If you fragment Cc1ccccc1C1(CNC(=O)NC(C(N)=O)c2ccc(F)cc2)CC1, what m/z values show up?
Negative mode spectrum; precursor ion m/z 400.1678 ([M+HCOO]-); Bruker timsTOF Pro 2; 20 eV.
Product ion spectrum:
big peaks [over 30%]:
354.1629 [C20H21FN3O2-],311.1570 [C19H20FN2O-]
mid-size peaks [5 to 30%]:
167.0627 [C8H8FN2O-]
small peaks [up to 5%]:
400.1695
Collision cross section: 197.3
